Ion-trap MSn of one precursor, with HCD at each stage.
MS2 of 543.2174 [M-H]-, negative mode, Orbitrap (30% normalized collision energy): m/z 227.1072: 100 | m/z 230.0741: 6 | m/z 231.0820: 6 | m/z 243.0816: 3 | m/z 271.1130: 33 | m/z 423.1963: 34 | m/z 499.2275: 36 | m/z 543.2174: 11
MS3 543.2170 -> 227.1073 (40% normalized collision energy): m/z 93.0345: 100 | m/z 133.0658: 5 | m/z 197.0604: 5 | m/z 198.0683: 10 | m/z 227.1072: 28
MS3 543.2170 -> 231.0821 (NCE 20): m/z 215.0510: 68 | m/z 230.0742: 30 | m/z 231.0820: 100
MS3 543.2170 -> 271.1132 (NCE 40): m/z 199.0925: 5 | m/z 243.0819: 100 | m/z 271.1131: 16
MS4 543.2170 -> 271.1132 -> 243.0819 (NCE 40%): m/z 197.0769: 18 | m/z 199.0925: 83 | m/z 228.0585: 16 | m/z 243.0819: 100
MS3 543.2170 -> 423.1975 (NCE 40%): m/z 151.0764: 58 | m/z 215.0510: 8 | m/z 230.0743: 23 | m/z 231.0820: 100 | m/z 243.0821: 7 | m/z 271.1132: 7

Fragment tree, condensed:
C33H32FO6- -(C18H17FO4)-> C15H15O2-
C33H32FO6- -(C19H20O4)-> C14H12FO2-
C33H32FO6- -(C7H4O2)-> C26H28FO4-
1. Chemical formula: C33H33FO6
2. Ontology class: Benzene and substituted derivatives / Diphenylethers
3. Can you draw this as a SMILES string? CCCc1c(OCCCOc2cc(O)c(-c3ccc(F)cc3)cc2CC)cccc1Oc1ccccc1C(=O)O
4. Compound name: Etalocib
